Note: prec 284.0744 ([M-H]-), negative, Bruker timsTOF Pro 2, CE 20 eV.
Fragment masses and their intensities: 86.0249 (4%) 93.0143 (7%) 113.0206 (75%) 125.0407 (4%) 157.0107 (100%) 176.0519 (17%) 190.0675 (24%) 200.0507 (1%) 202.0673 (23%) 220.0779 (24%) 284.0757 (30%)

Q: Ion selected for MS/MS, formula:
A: C13H12F2NO4-
Q: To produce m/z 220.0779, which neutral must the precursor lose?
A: CHFO2
Q: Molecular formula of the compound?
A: C13H13F2NO4
Q: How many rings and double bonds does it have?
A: 7
Q: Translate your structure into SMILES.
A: O=C(O)CC1CN(C(=O)c2cc(F)ccc2F)CCO1
Q: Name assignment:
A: 2-[4-(2,5-difluorobenzoyl)morpholin-2-yl]acetic acid
